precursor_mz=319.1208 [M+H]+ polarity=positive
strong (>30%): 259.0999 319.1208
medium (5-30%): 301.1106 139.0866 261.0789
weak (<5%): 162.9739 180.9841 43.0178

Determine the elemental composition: C17H19ClN2O2. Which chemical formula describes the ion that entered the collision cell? C17H20ClN2O2+. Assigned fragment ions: 301.1106 C17H18ClN2O+, 259.0999 C15H16ClN2+, 139.0866 C7H11N2O+. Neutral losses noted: H2O (water) to 301.1106. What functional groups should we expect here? ketone; alcohol; benzene ring; pyrazole; aryl chloride. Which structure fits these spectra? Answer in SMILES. CC(=O)C1C(c2ccc(Cl)cc2)c2c(n[nH]c2C)CC1(C)O. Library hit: 1-[4-(4-chlorophenyl)-6-hydroxy-3,6-dimethyl-4,5,6,7-tetrahydro-2H-indazol-5-yl]ethanone. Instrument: Orbitrap ID-X. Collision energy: 20% (normalized).
